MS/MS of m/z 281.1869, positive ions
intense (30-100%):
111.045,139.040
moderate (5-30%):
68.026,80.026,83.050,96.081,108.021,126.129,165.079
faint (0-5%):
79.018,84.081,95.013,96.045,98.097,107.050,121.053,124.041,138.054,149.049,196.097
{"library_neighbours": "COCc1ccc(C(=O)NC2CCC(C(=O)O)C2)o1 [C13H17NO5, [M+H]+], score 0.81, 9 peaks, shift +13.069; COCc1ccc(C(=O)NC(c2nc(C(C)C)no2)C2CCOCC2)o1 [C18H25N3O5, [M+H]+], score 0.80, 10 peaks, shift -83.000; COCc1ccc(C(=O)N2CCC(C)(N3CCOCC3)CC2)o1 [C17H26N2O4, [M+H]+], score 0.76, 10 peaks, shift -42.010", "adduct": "[M+H]+", "formula": "C15H24N2O3", "rdbe": "5", "groups": "amide, methoxy, tertiary amine, piperidine, furan", "smiles": "COCc1ccc(C(=O)NC(C)CN2CCCCC2)o1", "instrument": "Bruker timsTOF Pro 2", "collision_energy": "60 eV", "ccs": "169.9"}
